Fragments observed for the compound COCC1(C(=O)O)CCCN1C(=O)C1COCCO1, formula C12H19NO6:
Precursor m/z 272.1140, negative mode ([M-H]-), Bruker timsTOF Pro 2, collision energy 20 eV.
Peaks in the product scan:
75.008	5
82.065	36	C5H8N-
113.024	3	C5H5O3-
124.078	10	C7H10NO-
152.071	100	C8H10NO2-
168.064	3	C8H10NO3-
196.099	37	C10H14NO3-
272.113	44	C12H18NO6-
Collision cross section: 160.6
